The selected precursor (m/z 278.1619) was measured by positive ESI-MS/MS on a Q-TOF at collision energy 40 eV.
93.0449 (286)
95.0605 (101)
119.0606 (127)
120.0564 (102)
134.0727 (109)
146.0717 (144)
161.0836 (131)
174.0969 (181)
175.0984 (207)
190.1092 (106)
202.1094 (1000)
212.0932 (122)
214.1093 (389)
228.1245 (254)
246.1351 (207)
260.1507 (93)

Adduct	[M+H]+
Formula	C13H19N5O2
Fragments	246.1351 C12H16N5O+; 228.1245 C12H14N5+; 214.1093 C11H12N5+; 212.0932 C11H10N5+; 202.1094 C10H12N5+; 161.0836 C8H9N4+; 146.0717 C8H8N3+; 93.0449 C5H5N2+
Neutral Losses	CH4O (methanol) to 246.1351
Groups	alcohol; methoxy; pyrazole
Smiles	COCC(O)CN(C)c1ccc(-n2ccc(C)n2)nn1
